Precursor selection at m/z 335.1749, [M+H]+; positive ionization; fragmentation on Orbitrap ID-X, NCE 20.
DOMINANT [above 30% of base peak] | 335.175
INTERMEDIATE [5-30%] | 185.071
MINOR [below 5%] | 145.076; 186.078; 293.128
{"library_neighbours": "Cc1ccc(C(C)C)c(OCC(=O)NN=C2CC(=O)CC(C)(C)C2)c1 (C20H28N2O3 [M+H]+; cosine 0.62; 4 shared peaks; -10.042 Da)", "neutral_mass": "334.1681", "formula": "C21H22N2O2", "precursor_ion": "C21H23N2O2+", "smiles": "n1cccc2c(NC(=O)COc3cc(C)ccc3C(C)C)cccc12"}
